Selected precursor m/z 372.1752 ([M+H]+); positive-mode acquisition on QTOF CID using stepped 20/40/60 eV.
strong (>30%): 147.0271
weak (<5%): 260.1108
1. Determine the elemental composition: C20H25N3O2S
2. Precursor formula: C20H26N3O2S+
3. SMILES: CC(C)c1noc(C(NCc2csc3ccccc23)C2CCOCC2)n1
4. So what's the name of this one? [(1-benzothiophen-3-yl)methyl][(oxan-4-yl)[3-(propan-2-yl)-1,2,4-oxadiazol-5-yl]methyl]amine
